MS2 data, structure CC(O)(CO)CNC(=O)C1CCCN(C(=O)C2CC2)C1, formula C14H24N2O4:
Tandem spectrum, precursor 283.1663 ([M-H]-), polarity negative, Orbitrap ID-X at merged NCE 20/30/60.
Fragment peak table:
# m/z | INTENSITY
41.998 | 12
43.018 | 2
71.013 | 2
73.029 | 9
84.045 | 14
85.029 | 4
98.061 | 5
110.061 | 3
112.076 | 18
124.076 | 6
186.113 | 42
187.098 | 2
195.113 | 4
198.113 | 13
209.129 | 9
283.165 | 100
